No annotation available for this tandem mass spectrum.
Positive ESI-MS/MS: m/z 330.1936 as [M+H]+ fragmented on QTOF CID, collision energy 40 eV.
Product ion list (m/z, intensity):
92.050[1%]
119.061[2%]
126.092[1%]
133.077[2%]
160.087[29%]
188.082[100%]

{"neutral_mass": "329.1852", "formula": "C17H23N5O2", "groups": "amide; lactam; pyridine; pyrazole", "smiles": "Cc1nc2c(cc1C(=O)NC(C)CN1CCCC1=O)c(C)nn2C"}
